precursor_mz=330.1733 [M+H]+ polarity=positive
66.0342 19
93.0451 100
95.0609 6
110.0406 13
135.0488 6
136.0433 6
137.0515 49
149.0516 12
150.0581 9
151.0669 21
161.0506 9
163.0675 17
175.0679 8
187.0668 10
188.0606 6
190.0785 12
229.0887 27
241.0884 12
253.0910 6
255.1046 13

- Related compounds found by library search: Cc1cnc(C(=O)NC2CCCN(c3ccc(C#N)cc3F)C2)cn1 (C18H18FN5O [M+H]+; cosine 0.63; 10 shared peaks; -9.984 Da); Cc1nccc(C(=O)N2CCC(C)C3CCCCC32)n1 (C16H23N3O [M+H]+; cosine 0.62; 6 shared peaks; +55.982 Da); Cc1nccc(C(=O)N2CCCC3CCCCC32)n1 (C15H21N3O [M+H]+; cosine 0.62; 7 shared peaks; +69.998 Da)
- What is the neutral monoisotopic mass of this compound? 329.1652
- Molecular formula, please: C17H20FN5O
- What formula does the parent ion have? C17H21FN5O+
- Give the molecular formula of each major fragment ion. 229.0887 C12H10FN4+, 137.0515 C7H6FN2+, 93.0451 C5H5N2+
- Substructure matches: amide; tertiary amine; aniline nitrogen; benzene ring; piperazine; aryl fluoride
- Assigned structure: Cc1cnc(C(=O)Nc2cc(F)ccc2N2CCN(C)CC2)cn1
- MS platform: Bruker timsTOF Pro 2
- Which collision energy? 60 eV
- Collision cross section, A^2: 175.9
